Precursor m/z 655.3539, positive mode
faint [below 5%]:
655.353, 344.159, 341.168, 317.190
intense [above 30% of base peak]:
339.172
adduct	[2M+Na]+
formula	C15H28N2O3S
precursor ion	C30H56N4NaO6S2+
instrument	Bruker timsTOF Pro 2
collision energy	20 eV
ccs	249.7
